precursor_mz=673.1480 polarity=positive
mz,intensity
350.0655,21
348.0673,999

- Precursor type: [2M+Na]+
- Elemental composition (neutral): C15H16FNO4S
- What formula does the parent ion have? C30H32F2N2NaO8S2+
- Main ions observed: 348.0673 C15H16FNNaO4S+
- MS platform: Bruker timsTOF Pro 2
- Collision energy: 20 eV
- Collision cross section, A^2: 251.6
